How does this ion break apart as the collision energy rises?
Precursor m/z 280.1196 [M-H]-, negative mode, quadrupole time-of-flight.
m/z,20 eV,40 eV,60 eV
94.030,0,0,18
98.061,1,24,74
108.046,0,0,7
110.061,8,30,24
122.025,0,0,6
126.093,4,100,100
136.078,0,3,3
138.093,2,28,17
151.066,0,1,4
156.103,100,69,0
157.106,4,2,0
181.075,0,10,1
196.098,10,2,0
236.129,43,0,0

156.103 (C8H14NO2-) is most intense at low collision energy but is overtaken by 126.093 (C7H12NO-) at high collision energy.
{"fragments": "236.129 C13H18NO3-, 196.098 C10H14NO3-, 156.103 C8H14NO2-, 138.093 C8H12NO-, 126.093 C7H12NO-, 110.061 C6H8NO-, 98.061 C5H8NO-, 94.030 C5H4NO-", "formula": "C14H19NO5", "smiles": "CCC1OCCC1C(=O)N(C)Cc1ccc(C(=O)O)o1"}
